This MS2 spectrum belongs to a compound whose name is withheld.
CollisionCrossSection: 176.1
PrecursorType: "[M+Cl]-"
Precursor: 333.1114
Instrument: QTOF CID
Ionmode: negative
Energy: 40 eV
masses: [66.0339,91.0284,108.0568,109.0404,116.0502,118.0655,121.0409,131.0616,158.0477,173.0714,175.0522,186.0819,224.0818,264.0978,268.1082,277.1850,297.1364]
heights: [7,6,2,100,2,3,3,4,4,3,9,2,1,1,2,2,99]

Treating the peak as [M+Cl]- leaves a neutral of 333.1114 - 34.9694 = 298.1420 Da.
28 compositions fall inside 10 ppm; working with C16H18N4O2 (-3.3 ppm; RDBE 10).
Fragment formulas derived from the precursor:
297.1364 C16H17N4O2-, loss of hydrogen chloride (ClH)
175.0522 C9H7N2O2-, loss of C7H11ClN2
173.0714 C10H9N2O-, loss of C6H9ClN2O
131.0616 C8H7N2-, loss of C8H11ClN2O2
109.0404 C5H5N2O-, loss of C11H13ClN2O
91.0284 C5H3N2-, loss of C11H15ClN2O2
66.0339 C4H4N-, loss of C12H14ClN3O2
Result: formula C16H18N4O2, SMILES CN1C(=O)CC(CNC(=O)c2ccc[nH]2)C1c1ccncc1
